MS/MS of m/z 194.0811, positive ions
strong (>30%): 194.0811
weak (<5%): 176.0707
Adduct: [M+H]+
Neutral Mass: 193.0739
Candidate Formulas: C10H11NO3 (-0.4 ppm), C8H13F2NS (+0.8 ppm), C5H12ClN5O (+4.1 ppm)
Formula: C10H11NO3
Smiles: Cc1cc(=O)c(C(=O)O)cn1C1CC1
Instrument: Orbitrap ID-X
Collision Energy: NCE 20%
